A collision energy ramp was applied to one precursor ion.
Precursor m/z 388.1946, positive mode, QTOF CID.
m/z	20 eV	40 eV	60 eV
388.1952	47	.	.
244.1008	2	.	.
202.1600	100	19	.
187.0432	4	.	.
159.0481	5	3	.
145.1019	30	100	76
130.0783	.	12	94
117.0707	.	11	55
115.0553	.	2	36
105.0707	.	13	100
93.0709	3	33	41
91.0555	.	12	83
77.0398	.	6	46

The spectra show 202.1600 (C14H20N+) as the strongest signal at low energy, with 105.0707 (C8H9+) taking its place at high energy.
adduct: [M+H]+
formula: C22H29NO3S
smiles: Cc1ccccc1C1CC(N(C(=O)C2CC23CCS(=O)(=O)CC3)C2CC2)C1
